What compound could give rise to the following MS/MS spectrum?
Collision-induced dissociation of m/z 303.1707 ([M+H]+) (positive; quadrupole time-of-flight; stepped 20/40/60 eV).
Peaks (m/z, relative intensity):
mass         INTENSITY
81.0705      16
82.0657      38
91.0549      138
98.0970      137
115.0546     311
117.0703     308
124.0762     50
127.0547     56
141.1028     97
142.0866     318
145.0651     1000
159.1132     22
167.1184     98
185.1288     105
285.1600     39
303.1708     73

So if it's [M+H]+, the molecule itself is 303.1707 - 1.0073 = 302.1634 Da.
The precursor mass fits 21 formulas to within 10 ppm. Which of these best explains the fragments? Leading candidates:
C8H24FN6O3P +0.9 ppm, 77%
C17H22N2O3 +1.3 ppm, 100%
C11H23N6O2P +4.7 ppm, 50%
C10H19FN8O2 +6.4 ppm, 50%
Fragment-based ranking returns C17H22N2O3; error = +1.3 ppm, RDBE = 8.
Diagnostic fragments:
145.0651 C10H9O+, loss of C7H14N2O2
142.0866 C7H12NO2+, loss of C10H11NO
117.0703 C9H9+, loss of C8H14N2O3
115.0546 C9H7+, loss of C8H16N2O3
91.0549 C7H7+, loss of C10H16N2O3
Annotation: CC(NC(=O)N1CCC(C)(O)CC1)c1cc2ccccc2o1, C17H22N2O3
